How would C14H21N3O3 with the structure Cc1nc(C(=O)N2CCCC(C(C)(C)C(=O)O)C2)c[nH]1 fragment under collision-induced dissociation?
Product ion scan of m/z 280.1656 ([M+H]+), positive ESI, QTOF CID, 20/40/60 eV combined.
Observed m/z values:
280.166:0.72 C14H22N3O3+;
262.155:0.09 C14H20N3O2+;
234.160:0.16 C13H20N3O+;
172.134:0.14 C9H18NO2+;
154.123:0.34 C9H16NO+;
126.129:0.10 C8H16N+;
109.040:1.00 C5H5N2O+;
81.045:0.15 C4H5N2+
